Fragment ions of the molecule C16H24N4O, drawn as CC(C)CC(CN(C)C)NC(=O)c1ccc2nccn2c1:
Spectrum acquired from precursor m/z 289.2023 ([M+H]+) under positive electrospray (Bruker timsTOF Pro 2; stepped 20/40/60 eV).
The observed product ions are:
{289.203, 39};
{244.145, 100};
{162.068, 2};
{145.041, 100};
{144.056, 3};
{128.145, 4};
{119.059, 2};
{117.046, 65};
{90.034, 12}
Collision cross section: 176.5
